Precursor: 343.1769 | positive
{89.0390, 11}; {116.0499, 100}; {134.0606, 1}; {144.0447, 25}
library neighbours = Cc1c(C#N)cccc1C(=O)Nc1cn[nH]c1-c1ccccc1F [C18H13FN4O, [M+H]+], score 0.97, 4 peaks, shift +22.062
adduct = [M+H]+
candidate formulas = C18H22N4O3 (+1.3 ppm), C15H28F2O4S (+5.8 ppm), C10H27ClN8OS (-6.1 ppm); 49 CHNOPSFCl formulas within 10 ppm
formula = C18H22N4O3
precursor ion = C18H23N4O3+
fragments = 144.0447 C9H6NO+, 116.0499 C8H6N+
rdbe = 10
groups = amide, methoxy, urea, benzene ring, indole, piperidine
smiles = COCCN1C(=O)NC2CN(C(=O)c3cccc4cc[nH]c34)CCC21
instrument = Bruker timsTOF Pro 2
collision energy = 60 eV
ccs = 170.9
